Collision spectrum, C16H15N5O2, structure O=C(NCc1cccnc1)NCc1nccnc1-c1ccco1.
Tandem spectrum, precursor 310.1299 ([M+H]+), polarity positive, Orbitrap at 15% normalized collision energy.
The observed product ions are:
> 30 %: 176.082 [C9H10N3O+]; 202.061 [C10H8N3O2+]; 159.055 [C9H7N2O+]; 109.076 [C6H9N2+]
5–30 %: 310.130 [C16H16N5O2+]
≤ 5 %: 135.055 [C7H7N2O+]
